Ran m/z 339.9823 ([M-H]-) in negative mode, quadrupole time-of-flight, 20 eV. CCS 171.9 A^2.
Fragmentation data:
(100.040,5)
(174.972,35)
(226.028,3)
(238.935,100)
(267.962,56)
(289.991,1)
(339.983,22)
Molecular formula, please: C11H13Cl2NO5S. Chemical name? 2-(N-methyl-2,3-dichloro-4-methoxybenzenesulfonamido)propanoic acid. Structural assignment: COc1ccc(S(=O)(=O)N(C)C(C)C(=O)O)c(Cl)c1Cl.
